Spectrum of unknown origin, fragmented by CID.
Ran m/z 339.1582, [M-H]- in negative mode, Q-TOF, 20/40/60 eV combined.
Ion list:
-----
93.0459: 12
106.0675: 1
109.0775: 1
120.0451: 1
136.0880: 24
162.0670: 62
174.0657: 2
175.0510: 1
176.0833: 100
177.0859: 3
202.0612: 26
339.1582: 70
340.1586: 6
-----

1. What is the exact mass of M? 340.1648
2. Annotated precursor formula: C17H19N6O2-
3. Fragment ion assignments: 202.0612 C10H8N3O2-; 176.0833 C9H10N3O-; 162.0670 C8H8N3O-; 136.0880 C7H10N3-; 93.0459 C5H5N2-
4. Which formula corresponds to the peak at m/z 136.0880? C7H10N3-
5. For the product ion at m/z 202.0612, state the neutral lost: C7H11N3
6. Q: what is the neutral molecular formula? C17H20N6O2
7. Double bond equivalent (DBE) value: 11
8. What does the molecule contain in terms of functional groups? amide; imidazole; pyrazole; pyrimidine
9. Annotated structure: C1(c2ncc[nH]2)CC(NC(=O)Cc2c(C)nc3cc(=O)[nH]n3c2C)C1
